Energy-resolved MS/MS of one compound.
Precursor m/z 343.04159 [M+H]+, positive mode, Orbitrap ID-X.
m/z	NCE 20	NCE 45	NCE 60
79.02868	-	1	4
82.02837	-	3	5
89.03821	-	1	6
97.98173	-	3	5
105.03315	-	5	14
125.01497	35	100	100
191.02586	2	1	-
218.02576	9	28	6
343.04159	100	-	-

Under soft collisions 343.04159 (C16H12ClN4OS+) leads; under hard collisions 125.01497 (C7H6Cl+) leads.
Question: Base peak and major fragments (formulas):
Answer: 218.02576 C9H6N4OS+; 125.01497 C7H6Cl+
Question: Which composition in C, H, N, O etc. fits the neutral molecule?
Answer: C16H11ClN4OS
Question: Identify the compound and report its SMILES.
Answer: Clc1cccc(CSc2nnc3ccc(-c4ccco4)nn23)c1
